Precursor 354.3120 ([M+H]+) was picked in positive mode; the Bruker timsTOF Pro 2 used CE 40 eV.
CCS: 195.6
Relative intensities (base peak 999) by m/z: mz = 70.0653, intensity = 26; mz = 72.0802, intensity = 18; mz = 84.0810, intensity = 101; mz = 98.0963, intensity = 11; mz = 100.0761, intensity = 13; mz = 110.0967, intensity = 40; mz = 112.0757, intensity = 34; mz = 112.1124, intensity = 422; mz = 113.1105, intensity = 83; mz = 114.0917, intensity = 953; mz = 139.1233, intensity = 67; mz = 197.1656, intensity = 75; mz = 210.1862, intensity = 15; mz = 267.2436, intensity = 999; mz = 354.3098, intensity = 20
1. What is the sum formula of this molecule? C20H39N3O2
2. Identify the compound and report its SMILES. CC(C)(C)C1OCCC1CNC1CCN(CCN2CCOCC2)CC1
3. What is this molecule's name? N-{[(2S,3R)-2-tert-butyloxolan-3-yl]methyl}-1-[2-(morpholin-4-yl)ethyl]piperidin-4-amine
